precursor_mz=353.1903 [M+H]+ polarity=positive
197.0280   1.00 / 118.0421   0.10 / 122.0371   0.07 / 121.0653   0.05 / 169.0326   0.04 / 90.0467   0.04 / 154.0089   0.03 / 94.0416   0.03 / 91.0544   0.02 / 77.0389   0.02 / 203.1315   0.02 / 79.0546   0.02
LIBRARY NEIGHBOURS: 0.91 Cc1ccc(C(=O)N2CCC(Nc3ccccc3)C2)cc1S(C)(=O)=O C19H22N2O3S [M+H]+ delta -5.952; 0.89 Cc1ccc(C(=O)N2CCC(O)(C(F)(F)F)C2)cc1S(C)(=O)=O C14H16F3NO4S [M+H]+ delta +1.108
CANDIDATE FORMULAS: C15H29FN2O4S (-0.5 ppm), C18H28N2O3S (+2.7 ppm), C10H24N8O6 (+3.2 ppm), C18H28F4S (-5.0 ppm); 45 CHNOPSFCl formulas within 10 ppm
FORMULA: C18H28N2O3S
PRECURSOR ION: C18H29N2O3S+
DIAGNOSTIC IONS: 77.0389 = phenyl
SMILES: CCN(CCCN1CCCC1)C(=O)c1ccc(C)c(S(C)(=O)=O)c1
NAME: N-ethyl-3-methanesulfonyl-4-methyl-N-[3-(pyrrolidin-1-yl)propyl]benzamide
INSTRUMENT: Bruker timsTOF Pro 2
COLLISION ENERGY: 60 eV
CCS: 187.4
